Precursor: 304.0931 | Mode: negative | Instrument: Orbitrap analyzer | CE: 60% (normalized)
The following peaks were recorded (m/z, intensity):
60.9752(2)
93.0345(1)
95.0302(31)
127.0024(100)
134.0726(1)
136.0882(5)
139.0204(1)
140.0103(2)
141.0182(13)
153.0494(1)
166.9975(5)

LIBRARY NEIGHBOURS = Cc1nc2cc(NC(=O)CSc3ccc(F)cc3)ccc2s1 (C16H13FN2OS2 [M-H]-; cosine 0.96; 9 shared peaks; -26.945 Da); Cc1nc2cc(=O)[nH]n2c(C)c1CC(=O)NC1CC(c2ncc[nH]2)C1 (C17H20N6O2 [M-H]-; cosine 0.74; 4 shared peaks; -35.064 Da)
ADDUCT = [M-H]-
CANDIDATE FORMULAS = C15H16FN3OS (+1.9 ppm), C14H15N3O5 (-2.6 ppm), C14H21ClFNOS (-4.1 ppm); 17 CHNOPSFCl formulas within 5 ppm
FORMULA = C15H16FN3OS
SMILES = c1cc(F)ccc1SCC(=O)Nc1c2c(nn1C)CCC2
